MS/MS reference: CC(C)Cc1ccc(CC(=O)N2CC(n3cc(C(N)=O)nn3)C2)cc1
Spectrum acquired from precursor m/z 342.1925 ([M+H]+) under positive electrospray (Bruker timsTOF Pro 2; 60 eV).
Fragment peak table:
mz:105.0700 int:1.00; mz:91.0540 int:0.33; mz:77.0389 int:0.11; mz:79.0540 int:0.09; mz:147.1170 int:0.09; mz:103.0547 int:0.08; mz:128.0613 int:0.04; mz:167.0740 int:0.03
CCS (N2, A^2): 196.3
